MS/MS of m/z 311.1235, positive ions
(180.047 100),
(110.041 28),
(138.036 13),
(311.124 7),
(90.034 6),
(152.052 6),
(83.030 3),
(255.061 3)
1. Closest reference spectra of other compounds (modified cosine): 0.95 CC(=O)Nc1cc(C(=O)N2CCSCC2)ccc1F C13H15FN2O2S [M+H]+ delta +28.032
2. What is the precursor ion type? [M+H]+
3. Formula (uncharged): C15H19FN2O2S
4. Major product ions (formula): 138.036 C7H5FNO+; 110.041 C6H5FN+; 90.034 C6H4N+
5. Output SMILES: CC(=O)Nc1cc(C(=O)N2CCSC(C)C2C)ccc1F
6. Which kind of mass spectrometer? Bruker timsTOF Pro 2
7. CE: stepped 20/40/60 eV
8. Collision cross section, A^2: 170.3
